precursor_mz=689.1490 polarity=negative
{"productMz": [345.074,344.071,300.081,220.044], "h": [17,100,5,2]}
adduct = [2M-H]-
neutral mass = 345.0783
formula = C16H15N3O4S
precursor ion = C32H29N6O8S2-
fragments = 344.071 C16H14N3O4S-; 300.081 C15H14N3O2S-
smiles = COCc1c(C(=O)Nc2ccn(CC(=O)O)n2)sc2ccccc12
instrument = Bruker timsTOF Pro 2
collision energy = 20 eV
ccs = 242.0
